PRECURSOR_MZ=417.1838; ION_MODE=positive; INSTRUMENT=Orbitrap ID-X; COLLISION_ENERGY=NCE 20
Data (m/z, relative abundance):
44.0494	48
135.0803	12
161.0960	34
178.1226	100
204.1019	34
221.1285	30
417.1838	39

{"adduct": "[M+H]+", "formula": "C22H28N2O4S", "smiles": "CCS(=O)(=O)c1ccc(C(C)NC(=O)N2CCCc3cc(OC)ccc3C2)cc1"}
